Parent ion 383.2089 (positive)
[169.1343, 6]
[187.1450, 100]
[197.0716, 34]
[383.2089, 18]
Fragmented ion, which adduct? [M+H]+. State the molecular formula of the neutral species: C21H26N4O3. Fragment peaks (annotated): 197.0716 C12H9N2O+, 187.1450 C9H19N2O2+, 169.1343 C9H17N2O+. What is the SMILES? n1ccc(NC(=O)N2CCCC(O)(CC(=O)N(C)C)C2)cc1-c1ccccc1. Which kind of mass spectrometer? Bruker timsTOF Pro 2. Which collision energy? 20 eV. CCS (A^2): 195.5.
